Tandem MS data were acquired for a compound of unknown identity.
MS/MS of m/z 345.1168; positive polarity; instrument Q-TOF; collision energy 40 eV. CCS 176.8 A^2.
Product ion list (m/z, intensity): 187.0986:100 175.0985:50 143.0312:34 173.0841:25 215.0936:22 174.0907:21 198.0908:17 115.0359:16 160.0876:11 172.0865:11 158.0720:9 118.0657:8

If [M+H]+ is correct, the neutral compound is 345.1168 - 1.0073 = 344.1095 Da.
Elemental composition C17H14F2N4O2 (+3.0 ppm, RDBE 12), picked from 81 formulas within 10 ppm.
Explaining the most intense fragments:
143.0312 C7H5F2O+, loss of C10H10N4O
118.0657 C8H8N+, loss of C9H7F2N3O2
115.0359 C6H5F2+, loss of C11H10N4O2
Bond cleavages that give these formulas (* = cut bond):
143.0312 *COc1ccc(F)cc1F
115.0359 *c1ccc(F)cc1F
So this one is 2-(2,4-difluorophenoxy)-N-[2-(4-methyl-4H-1,2,4-triazol-3-yl)phenyl]acetamide, C17H14F2N4O2, with SMILES O=C(COc1ccc(F)cc1F)Nc1ccccc1-c1nncn1C.
